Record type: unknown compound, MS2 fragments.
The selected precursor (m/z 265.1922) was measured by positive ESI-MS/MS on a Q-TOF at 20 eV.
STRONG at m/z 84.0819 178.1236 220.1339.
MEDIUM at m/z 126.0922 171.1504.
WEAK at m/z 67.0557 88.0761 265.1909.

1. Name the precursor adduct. [M+H]+
2. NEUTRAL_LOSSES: C2H7N (dimethylamine or ethylamine) to 220.1339
3. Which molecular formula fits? C15H24N2O2
4. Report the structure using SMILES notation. CCNC(=O)CC1CCCCN1C(=O)C1CC=CC1
